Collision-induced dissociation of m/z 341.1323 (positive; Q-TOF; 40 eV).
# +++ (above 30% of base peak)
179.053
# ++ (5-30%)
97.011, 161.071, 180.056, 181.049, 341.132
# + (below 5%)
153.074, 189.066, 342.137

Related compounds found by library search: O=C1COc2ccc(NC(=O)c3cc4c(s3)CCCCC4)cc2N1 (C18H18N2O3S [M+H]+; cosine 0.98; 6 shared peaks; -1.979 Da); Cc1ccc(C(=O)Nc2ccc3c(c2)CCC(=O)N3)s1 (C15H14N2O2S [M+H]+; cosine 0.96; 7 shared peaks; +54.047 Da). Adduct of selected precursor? [M+H]+. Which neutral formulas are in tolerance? C19H20N2O2S (+1.4 ppm), C16H21FN2O3S (-2.0 ppm), C9H21FN8OS2 (-4.0 ppm), C21H18F2O2 (-7.2 ppm); 71 CHNOPSFCl formulas within 10 ppm. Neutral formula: C19H20N2O2S. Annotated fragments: 179.053 C10H11OS+; 161.071 C9H9N2O+; 153.074 C9H13S+; 97.011 C5H5S+. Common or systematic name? N-(2-oxo-1,2,3,4-tetrahydroquinolin-6-yl)-4H,5H,6H,7H,8H-cyclohepta[b]thiophene-2-carboxamide. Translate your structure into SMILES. c1(NC(=O)c2cc3c(s2)CCCCC3)ccc2c(c1)CCC(=O)N2.
